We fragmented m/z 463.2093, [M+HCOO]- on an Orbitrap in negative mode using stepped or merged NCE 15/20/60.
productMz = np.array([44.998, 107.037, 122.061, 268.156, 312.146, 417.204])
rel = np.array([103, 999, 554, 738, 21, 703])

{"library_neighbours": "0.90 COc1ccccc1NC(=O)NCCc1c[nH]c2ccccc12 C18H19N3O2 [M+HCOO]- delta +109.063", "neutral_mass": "418.2117", "formula": "C23H26N6O2", "groups": "methoxy; tertiary amine; urea; benzene ring; piperazine", "smiles": "COc1ccccc1NC(=O)Nc1cccc(-c2ccc(N3CCN(C)CC3)nn2)c1"}
